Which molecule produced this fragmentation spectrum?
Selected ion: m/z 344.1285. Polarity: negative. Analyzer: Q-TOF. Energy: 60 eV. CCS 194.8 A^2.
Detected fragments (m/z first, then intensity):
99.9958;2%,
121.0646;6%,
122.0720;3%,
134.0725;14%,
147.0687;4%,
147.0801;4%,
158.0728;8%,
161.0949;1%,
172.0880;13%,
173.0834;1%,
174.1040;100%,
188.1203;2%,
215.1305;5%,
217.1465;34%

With [M-H]- as the ion type, we get M = 344.1285 + 1.0073 = 345.1358.
At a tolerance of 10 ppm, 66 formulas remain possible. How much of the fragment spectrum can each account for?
C14H23N3O5S -0.2 ppm, 100%
C17H20ClN5O +0.4 ppm, 100%
C16H20N5O2P +0.9 ppm, 100%
C12H17F2N7O3 -0.9 ppm, 100%
Candidates C17H20ClN5O and C14H23N3O5S share identical fragment coverage; final call C17H20ClN5O (+0.4 ppm, RDBE 10).
Fragment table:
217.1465 C12H17N4-, loss of C5H2ClNO
215.1305 C12H15N4-, loss of C5H4ClNO
174.1040 C10H12N3-, loss of C7H7ClN2O
172.0880 C10H10N3-, loss of C7H9ClN2O
158.0728 C9H8N3-, loss of C8H11ClN2O
134.0725 C7H8N3-, loss of C10H11ClN2O
122.0720 C6H8N3-, loss of C11H11ClN2O
121.0646 C8H9O-, loss of C9H10ClN5
Candidate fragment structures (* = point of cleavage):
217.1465 *N1CC(c2nc(C3CC3)n[nH]2)C(C2CC2)C1
215.1305 *N1CC(c2nc(C3CC3)n[nH]2)C(C2CC2)C1
174.1040 *C(c1nc(C2CC2)n[nH]1)C(*)C1CC1
172.0880 *C(c1nc(C2CC2)n[nH]1)C(*)C1CC1
The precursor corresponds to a C17H20ClN5O species with structure O=C(c1cc(Cl)c[nH]1)N1CC(c2nc(C3CC3)n[nH]2)C(C2CC2)C1.
